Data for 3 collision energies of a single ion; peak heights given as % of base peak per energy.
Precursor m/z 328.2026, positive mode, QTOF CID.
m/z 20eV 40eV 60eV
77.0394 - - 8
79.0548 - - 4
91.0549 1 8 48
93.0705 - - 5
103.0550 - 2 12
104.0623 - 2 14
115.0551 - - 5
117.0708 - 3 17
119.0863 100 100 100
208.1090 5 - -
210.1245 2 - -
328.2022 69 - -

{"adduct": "[M+H]+", "fragments": "119.0863 C9H11+; 117.0708 C9H9+; 104.0623 C8H8+; 103.0550 C8H7+; 91.0549 C7H7+", "formula": "C19H25N3O2", "smiles": "Cc1cccc(C)c1CN1CC(C(=O)O)C(c2cnn(C)c2C)C1"}
